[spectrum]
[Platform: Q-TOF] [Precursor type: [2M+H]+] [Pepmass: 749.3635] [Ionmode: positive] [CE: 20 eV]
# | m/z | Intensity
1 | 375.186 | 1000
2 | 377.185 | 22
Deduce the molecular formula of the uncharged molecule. C19H26N4O2S.
